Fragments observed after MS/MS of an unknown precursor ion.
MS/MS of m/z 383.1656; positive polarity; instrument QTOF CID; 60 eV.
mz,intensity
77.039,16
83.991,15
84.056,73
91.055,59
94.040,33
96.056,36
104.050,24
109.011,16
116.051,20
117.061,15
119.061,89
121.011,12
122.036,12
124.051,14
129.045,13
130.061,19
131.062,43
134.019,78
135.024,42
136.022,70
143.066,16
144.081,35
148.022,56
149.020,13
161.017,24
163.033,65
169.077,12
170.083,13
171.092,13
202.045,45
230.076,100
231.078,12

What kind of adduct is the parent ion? [M+H]+
Neutral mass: 382.1576
Looking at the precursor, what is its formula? C19H23N6OS+
Best-fit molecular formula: C19H22N6OS
Key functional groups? amide; thioether; benzene ring; pyrazole
Identify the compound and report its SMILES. CC(C)n1nccc1NC(=O)CSc1nc(C2CC2)n(-c2ccccc2)n1
